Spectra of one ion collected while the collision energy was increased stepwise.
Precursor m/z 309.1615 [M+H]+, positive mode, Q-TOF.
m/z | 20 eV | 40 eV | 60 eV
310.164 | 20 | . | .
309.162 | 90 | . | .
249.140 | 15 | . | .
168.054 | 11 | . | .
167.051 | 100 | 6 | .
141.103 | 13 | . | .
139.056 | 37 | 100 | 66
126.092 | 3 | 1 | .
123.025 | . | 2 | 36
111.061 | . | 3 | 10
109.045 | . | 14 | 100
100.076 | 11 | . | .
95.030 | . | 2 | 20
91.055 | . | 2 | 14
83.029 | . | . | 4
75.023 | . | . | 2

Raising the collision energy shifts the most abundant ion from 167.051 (C9H8FO2+) to 109.045 (C7H6F+).
FRAGMENTS: 249.140 C14H18FN2O+, 167.051 C9H8FO2+, 141.103 C7H13N2O+, 139.056 C8H8FO+, 123.025 C7H4FO+, 109.045 C7H6F+, 100.076 C5H10NO+, 95.030 C6H4F+
FORMULA: C16H21FN2O3
SMILES: COC(=O)C(c1ccc(F)cc1)N1CCCN(C(C)=O)CC1
NAME: methyl 2-(4-acetyl-1,4-diazepan-1-yl)-2-(4-fluorophenyl)acetate
